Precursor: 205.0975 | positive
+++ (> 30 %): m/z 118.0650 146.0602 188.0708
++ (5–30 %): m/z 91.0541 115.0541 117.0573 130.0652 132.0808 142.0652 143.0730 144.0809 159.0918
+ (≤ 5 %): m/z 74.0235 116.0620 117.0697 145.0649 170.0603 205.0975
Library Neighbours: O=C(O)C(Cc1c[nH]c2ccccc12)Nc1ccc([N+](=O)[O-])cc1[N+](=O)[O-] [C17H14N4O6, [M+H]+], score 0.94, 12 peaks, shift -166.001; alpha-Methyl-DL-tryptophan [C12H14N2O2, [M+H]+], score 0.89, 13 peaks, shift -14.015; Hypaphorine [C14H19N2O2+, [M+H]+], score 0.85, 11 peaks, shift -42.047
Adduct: [M+H]+
Candidate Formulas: C11H12N2O2 (+1.7 ppm), C8H13FN2O3 (-3.9 ppm)
Formula: C11H12N2O2
Fragments: 188.0708 C11H10NO2+, 143.0730 C10H9N+, 118.0650 C8H8N+
Class: Indoles and derivatives / Indolyl carboxylic acids and derivatives
Name: tryptophan
Smiles: NC(Cc1c[nH]c2ccccc12)C(=O)O
Reported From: Atractylodes lancea, Solanum lycopersicum, among others
Instrument: Orbitrap ID-X
Collision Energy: merged NCE 15/20/60
